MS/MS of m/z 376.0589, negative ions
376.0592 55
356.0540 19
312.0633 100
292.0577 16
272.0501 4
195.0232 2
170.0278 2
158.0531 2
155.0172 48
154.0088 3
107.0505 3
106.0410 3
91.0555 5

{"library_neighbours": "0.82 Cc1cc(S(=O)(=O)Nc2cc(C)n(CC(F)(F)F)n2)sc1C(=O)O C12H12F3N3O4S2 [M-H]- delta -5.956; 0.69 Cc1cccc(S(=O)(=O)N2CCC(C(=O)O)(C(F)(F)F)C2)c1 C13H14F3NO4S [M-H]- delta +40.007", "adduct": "[M-H]-", "neutral_mass": "377.0657", "formula": "C14H14F3N3O4S", "fragments": "356.0540 C14H12F2N3O4S-; 155.0172 C7H7O2S-; 91.0555 C7H7-", "neutral_losses": "FH (hydrogen fluoride) to 356.0540", "smiles": "c1c(NS(=O)(=O)c2ccc(C(=O)O)c(C)c2)nn(CC(F)(F)F)c1C", "instrument": "Bruker timsTOF Pro 2", "collision_energy": "stepped 20/40/60 eV", "ccs": "171.4"}
